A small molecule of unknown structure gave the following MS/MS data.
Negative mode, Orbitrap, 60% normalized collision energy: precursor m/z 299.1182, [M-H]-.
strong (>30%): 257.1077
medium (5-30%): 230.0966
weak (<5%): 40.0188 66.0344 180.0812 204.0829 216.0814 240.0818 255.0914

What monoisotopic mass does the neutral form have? 300.1263
PRECURSOR_FORMULA: C20H15N2O-
Major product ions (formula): 257.1077 C18H13N2-, 255.0914 C18H11N2-
Write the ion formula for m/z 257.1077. C18H13N2-
Losses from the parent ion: C2H2O (ketene) to 257.1077
Based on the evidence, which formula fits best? C20H16N2O
Calculate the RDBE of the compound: 14
What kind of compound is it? Indoles and derivatives / Carbazoles
Detected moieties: amide; benzene ring; indole
Q: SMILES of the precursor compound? CC(=O)Nc1ccccc1-c1cccc2c1[nH]c1ccccc12
Can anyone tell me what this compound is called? GeA-69
